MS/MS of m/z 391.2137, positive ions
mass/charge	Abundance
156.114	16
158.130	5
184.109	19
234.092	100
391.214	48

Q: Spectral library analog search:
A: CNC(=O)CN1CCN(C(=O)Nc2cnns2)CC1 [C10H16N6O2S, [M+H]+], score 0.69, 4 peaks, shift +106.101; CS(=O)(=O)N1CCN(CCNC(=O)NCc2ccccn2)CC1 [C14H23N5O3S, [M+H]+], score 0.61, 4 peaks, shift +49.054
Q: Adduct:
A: [M+H]+
Q: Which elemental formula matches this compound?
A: C23H26N4O2
Q: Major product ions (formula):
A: 234.092 C16H12NO+; 184.109 C8H14N3O2+; 158.130 C7H16N3O+; 156.114 C7H14N3O+
Q: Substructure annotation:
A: amide; tertiary amine; benzene ring; indole; piperazine
Q: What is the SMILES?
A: CNC(=O)CN1CCN(C(=O)c2cc3ccccc3n2Cc2ccccc2)CC1
Q: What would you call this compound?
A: 2-[4-(1-benzyl-1H-indole-2-carbonyl)piperazin-1-yl]-N-methylacetamide
Q: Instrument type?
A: Bruker timsTOF Pro 2
Q: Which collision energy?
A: 20 eV
Q: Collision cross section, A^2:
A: 194.9
